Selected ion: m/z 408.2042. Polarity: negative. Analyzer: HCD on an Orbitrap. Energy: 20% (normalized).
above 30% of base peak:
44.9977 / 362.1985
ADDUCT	[M+HCOO]-
CANDIDATE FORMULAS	C21H25N5O (+0.2 ppm), C13H27ClFN9 (-0.6 ppm), C13H26F5N5O (+0.7 ppm), C15H30ClF4N3 (-1.2 ppm), C20H30ClN3O (-4.8 ppm); 16 CHNOPSFCl formulas within 5 ppm
FORMULA	C21H25N5O
FRAGMENTS	362.1985 C21H24N5O-
NEUTRAL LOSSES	CH2O2 (formic acid from the adduct) to 362.1985
NAME	N-(1-benzyl-1H-pyrazol-4-yl)-3-cyclohexyl-1-methyl-1H-pyrazole-4-carboxamide
SMILES	c1ccccc1Cn1cc(NC(=O)c2cn(C)nc2C2CCCCC2)cn1
